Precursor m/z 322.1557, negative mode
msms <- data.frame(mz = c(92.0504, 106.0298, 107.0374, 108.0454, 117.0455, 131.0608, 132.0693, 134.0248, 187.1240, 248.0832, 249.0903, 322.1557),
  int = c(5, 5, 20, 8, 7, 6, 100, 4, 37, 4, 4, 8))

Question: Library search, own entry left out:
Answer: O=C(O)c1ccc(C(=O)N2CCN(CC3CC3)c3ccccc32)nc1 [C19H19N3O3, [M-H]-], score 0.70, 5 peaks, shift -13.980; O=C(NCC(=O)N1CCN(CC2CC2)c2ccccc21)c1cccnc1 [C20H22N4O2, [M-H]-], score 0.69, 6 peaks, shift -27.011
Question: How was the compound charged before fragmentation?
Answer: [M-H]-
Question: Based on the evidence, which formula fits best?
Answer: C19H21N3O2
Question: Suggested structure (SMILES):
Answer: Cc1ccc(C(=O)N2CCN(CC3CC3)c3ccccc32)c(=O)[nH]1
Question: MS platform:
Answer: Bruker timsTOF Pro 2
Question: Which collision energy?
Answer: 40 eV
Question: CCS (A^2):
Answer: 180.1
